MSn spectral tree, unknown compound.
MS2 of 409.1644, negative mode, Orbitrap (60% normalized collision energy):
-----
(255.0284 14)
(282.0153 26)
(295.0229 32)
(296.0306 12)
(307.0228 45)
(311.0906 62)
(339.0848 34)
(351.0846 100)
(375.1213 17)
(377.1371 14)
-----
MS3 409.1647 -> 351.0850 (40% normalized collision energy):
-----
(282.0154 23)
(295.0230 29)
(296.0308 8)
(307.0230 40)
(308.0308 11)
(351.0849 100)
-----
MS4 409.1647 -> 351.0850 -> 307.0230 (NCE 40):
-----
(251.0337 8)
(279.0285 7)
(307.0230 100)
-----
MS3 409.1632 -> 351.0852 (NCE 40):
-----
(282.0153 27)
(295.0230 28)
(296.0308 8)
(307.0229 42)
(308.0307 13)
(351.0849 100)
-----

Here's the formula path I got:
C24H25O6- -(C4H10)-> C20H15O6- -(C3H8)-> C17H7O6-
1. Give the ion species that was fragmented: [M-H]-
2. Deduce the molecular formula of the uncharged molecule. C24H26O6
3. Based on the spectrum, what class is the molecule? 1-benzopyrans
4. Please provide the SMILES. COc1c(O)cc2c(=O)c3c(O)cc(O)c(CC=C(C)C)c3oc2c1CC=C(C)C
5. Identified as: Cratoxyarborenone E
